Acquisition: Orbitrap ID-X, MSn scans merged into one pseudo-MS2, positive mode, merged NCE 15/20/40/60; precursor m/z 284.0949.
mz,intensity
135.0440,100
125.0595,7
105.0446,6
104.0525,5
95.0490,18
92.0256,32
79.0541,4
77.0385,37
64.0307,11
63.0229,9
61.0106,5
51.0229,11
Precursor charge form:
[M+H]+
neutral_monoisotopic_mass:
283.0878
Which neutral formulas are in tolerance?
C13H17NO4S (-0.7 ppm), C8H18ClN5O2S (+2.3 ppm), C14H18FNS2 (+4.1 ppm); 13 CHNOPSFCl formulas within 5 ppm
Proposed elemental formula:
C13H17NO4S
Top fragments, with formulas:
135.0440 C8H7O2+; 95.0490 C6H7O+; 92.0256 C6H4O+; 77.0385 C6H5+; 64.0307 C5H4+
Total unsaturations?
6
Which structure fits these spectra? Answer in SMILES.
COc1ccc(C(=O)NC(CCSC)C(=O)O)cc1
